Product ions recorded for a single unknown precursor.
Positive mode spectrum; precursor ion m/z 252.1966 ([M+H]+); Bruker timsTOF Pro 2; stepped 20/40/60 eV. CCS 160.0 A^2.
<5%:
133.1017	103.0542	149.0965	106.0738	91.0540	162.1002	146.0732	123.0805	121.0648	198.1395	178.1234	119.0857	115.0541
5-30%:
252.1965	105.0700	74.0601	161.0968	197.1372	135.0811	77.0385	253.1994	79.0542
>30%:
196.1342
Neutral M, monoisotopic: 251.1885
State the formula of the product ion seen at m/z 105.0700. C8H9+
Signature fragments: 77.0385 = phenyl
Neutral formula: C15H25NO2
Equivalents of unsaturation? 4
Substructures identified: alcohol; secondary amine; benzene ring
Structure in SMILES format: Cc1cccc(C)c1OCC(O)CNC(C)(C)C
Identify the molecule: 1-(tert-butylamino)-3-(2,6-dimethylphenoxy)propan-2-ol
